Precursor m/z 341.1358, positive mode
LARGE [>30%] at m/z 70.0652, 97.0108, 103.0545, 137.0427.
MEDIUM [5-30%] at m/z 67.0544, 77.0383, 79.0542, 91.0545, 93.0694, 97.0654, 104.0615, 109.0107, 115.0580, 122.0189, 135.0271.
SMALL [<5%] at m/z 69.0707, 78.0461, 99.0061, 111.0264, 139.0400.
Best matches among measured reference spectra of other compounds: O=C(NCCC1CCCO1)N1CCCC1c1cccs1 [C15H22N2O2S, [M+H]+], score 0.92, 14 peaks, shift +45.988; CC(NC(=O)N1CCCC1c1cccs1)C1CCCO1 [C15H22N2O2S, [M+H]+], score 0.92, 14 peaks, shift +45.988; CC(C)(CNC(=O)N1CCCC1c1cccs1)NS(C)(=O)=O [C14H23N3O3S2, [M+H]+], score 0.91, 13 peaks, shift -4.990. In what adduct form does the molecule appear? [M+H]+. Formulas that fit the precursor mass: C16H24N2O2S2 (+1.8 ppm), C15H21ClN4O3 (-5.0 ppm), C11H22FN4O5P (-7.8 ppm); 65 CHNOPSFCl formulas within 10 ppm. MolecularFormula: C16H24N2O2S2. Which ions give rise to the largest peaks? 137.0427 C8H9S+; 135.0271 C8H7S+; 122.0189 C7H6S+; 109.0107 C6H5S+; 97.0654 C6H9O+; 97.0108 C5H5S+; 77.0383 C6H5+; 70.0652 C4H8N+. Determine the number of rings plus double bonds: 6. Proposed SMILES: CSC1(CNC(=O)N2CCCC2c2cccs2)CCOCC1. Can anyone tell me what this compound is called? N-{[4-(methylsulfanyl)oxan-4-yl]methyl}-2-(thiophen-2-yl)pyrrolidine-1-carboxamide. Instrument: Bruker timsTOF Pro 2. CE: 60 eV. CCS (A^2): 173.8.
